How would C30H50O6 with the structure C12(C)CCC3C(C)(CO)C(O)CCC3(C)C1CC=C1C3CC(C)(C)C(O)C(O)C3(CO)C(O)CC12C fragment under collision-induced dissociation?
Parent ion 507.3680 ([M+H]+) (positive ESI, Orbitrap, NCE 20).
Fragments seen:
189.1629 87
201.1631 123
205.1583 146
207.1737 200
215.1423 83
217.1579 123
219.1377 111
223.1687 229
229.1582 212
235.1683 85
247.1689 259
395.2937 132
405.3156 137
417.3148 106
423.3243 151
435.3256 372
441.3372 133
453.3363 868
471.3463 999
